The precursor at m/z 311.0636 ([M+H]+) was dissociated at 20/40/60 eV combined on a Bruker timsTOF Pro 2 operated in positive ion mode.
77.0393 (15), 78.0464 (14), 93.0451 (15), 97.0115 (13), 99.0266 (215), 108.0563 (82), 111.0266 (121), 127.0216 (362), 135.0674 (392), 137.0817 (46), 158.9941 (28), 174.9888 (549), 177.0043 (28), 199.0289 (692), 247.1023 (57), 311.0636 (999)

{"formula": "C12H14N4O2S2", "smiles": "Cc1cc(S(=O)(=O)Nc2c(C#N)c(C)nn2C)sc1C", "name": "N-(4-cyano-1,3-dimethyl-1H-pyrazol-5-yl)-4,5-dimethylthiophene-2-sulfonamide"}
